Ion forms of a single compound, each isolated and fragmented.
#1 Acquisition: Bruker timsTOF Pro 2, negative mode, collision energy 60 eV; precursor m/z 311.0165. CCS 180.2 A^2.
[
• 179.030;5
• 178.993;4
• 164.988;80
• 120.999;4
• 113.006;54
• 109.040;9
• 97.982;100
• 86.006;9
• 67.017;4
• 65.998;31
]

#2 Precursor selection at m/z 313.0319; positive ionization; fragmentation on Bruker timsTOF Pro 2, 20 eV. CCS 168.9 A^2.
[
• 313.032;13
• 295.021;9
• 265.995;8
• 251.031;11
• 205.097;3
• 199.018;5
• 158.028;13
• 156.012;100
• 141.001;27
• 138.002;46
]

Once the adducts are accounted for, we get 312.0238 from 311.0165 as [M-H]-, 312.0246 from 313.0319 as [M+H]+.
1. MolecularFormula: C12H12N2O4S2
2. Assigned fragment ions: from the [M+H]+ precursor, 251.031 C11H11N2OS2+; 158.028 C6H8NO2S+; 156.012 C6H6NO2S+; 141.001 C6H5O2S+; 138.002 C6H4NOS+
3. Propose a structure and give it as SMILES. C(=O)(O)c1csc(CCNC(=O)c2cc(OC)cs2)n1
